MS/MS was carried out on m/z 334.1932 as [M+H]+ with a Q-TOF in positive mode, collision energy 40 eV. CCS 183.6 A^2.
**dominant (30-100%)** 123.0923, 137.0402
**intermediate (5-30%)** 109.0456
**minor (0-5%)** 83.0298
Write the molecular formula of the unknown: C18H24FN3O2. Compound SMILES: COCCN(Cc1c(C)nn(C)c1C)C(=O)c1ccc(C)c(F)c1. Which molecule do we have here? 3-fluoro-N-(2-methoxyethyl)-4-methyl-N-[(1,3,5-trimethyl-1H-pyrazol-4-yl)methyl]benzamide.
